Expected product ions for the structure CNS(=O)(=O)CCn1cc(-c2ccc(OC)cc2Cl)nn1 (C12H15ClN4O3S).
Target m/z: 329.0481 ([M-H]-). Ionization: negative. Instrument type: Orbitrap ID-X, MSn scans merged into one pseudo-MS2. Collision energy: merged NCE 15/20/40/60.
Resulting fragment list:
63.9623 100 O2S-
64.9701 57 HO2S-
93.9963 74 CH4NO2S-
193.0046 3 C8H4ClN3O-
208.0277 2 C9H7ClN3O-
329.0476 2 C12H14ClN4O3S-
